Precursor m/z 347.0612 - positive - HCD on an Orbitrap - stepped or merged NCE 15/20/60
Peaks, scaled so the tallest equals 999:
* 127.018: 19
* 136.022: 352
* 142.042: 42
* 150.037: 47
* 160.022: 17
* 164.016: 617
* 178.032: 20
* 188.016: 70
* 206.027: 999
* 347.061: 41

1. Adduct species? [M+H]+
2. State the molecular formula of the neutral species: C17H15ClN2O2S
3. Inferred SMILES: CN(C(=O)CC1Sc2ccccc2NC1=O)c1ccc(Cl)cc1
4. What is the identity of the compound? N-(4-chlorophenyl)-N-methyl-2-(3-oxo-3,4-dihydro-2H-1,4-benzothiazin-2-yl)acetamide
